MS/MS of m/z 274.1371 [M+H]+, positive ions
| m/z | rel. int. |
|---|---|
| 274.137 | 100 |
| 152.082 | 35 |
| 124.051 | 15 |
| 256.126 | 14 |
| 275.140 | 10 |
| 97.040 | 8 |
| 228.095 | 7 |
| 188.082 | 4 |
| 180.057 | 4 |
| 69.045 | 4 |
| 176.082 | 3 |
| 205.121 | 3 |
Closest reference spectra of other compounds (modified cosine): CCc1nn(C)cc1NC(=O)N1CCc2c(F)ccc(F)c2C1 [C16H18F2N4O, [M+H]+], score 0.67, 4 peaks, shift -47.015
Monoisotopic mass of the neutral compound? 273.1289
Empirical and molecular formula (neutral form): C12H17F2N3O2
Top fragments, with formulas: 256.126 C12H16F2N3O+, 228.095 C10H12F2N3O+, 188.082 C10H10N3O+, 152.082 C7H10N3O+, 69.045 C3H5N2+
Annotated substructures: alcohol; piperidine
SMILES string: CCn1ccnc(N2CCC(O)(C(F)F)CC2)c1=O
Which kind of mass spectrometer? Bruker timsTOF Pro 2
CE: 20/40/60 eV combined
CCS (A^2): 159.7
